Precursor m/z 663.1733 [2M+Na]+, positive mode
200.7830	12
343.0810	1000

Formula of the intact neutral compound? C16H17ClN2O3. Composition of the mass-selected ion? C32H34Cl2N4NaO6+. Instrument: Bruker timsTOF Pro 2. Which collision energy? 40 eV. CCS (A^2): 231.5.
